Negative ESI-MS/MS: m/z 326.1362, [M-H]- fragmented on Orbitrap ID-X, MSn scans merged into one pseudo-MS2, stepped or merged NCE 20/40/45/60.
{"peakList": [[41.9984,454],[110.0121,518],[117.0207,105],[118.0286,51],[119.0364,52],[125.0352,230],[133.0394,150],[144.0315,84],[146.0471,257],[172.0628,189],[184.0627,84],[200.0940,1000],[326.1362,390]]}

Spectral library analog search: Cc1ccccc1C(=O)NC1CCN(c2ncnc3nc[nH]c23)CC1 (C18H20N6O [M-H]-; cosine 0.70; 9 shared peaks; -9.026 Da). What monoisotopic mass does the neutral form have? 327.1444. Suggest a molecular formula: C15H17N7O2. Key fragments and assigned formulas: 200.0940 C10H10N5-; 172.0628 C8H6N5-; 146.0471 C6H4N5-; 125.0352 C5H5N2O2-; 110.0121 C4H2N2O2-. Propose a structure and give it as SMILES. COc1cnc(OC2CCN(c3ncnc4nc[nH]c34)CC2)nc1.
